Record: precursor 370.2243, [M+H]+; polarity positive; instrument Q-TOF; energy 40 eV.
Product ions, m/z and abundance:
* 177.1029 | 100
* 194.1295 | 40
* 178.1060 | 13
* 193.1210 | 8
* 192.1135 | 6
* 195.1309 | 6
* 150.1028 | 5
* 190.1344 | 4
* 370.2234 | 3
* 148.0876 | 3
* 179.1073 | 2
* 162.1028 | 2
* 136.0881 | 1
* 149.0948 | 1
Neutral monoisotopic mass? 369.2165. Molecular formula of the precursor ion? C20H28N5O2+. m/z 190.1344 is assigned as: C11H16N3+. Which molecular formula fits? C20H27N5O2. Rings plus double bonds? 10. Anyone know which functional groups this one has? amide; aniline nitrogen; pyridine; morpholine; pyrazole. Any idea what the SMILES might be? c1c(C2CCCCC2)n[nH]c1C(=O)N(C)c1ccc(N2CCOCC2)nc1.
